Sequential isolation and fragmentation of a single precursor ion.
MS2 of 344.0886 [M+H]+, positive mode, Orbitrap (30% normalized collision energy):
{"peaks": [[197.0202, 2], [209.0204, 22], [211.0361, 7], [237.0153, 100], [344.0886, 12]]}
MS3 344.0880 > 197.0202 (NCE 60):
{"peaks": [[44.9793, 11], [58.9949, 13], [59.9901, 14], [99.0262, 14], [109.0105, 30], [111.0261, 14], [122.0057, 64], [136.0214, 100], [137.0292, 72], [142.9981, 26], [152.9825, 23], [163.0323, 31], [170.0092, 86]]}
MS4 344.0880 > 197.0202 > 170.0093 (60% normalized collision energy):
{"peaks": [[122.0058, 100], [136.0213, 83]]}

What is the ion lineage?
C17H18N3OS2+ -(C9H9NO)-> C8H9N2S2+ -(CHN)-> C7H8NS2+
Chemical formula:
C17H17N3OS2
Annotation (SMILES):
Cc1ccccc1NC(=O)CSc1ncnc2sc(C)c(C)c12
